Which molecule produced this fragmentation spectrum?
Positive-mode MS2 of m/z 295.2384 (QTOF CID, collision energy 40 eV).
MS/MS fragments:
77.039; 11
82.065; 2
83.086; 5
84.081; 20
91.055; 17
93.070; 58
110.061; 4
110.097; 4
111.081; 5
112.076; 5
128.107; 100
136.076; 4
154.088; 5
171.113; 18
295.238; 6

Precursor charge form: [M+H]+. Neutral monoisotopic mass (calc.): 294.2307. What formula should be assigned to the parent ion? C17H31N2O2+. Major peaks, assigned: 171.113 C8H15N2O2+; 128.107 C7H14NO+; 112.076 C6H10NO+; 111.081 C7H11O+; 93.070 C7H9+; 91.055 C7H7+; 84.081 C5H10N+; 77.039 C6H5+. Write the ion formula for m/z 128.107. C7H14NO+. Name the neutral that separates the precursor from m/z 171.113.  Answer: C9H16. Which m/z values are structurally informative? 84.081 = tetrahydropyridinium (piperidine type). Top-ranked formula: C17H30N2O2. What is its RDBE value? 4. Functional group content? alcohol, urea, piperidine, pyrrolidine. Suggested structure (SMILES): CC(CC1CCCCC1)NC(=O)N1C2CCC1CC(O)C2.
